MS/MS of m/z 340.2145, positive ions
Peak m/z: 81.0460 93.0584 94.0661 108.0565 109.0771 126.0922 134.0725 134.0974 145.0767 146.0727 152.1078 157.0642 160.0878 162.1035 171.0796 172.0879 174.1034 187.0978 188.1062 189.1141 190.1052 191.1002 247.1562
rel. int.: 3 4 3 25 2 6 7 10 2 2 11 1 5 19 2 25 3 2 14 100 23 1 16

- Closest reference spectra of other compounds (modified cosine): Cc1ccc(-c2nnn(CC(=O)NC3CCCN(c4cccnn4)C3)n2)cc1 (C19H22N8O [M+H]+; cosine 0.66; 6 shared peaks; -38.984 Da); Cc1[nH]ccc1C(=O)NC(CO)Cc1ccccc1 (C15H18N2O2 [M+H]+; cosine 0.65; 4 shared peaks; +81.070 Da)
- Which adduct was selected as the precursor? [M+H]+
- Formula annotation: C19H25N5O
- Exercise: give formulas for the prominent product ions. 247.1562 C13H19N4O+, 189.1141 C10H13N4+, 172.0879 C10H10N3+, 162.1035 C9H12N3+, 108.0565 C5H6N3+
- Suggested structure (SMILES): CC(CNc1ccccc1)NC(=O)C1CCN(c2cnccn2)CC1
- Instrument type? Bruker timsTOF Pro 2
- CE: 40 eV
- Collision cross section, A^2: 178.6
